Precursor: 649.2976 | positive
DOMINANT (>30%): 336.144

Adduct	[2M+Na]+
Formula	C16H19N5O2
Fragments	336.144 C16H19N5NaO2+
Instrument	Bruker timsTOF Pro 2
Collision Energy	40 eV
Ccs	248.2
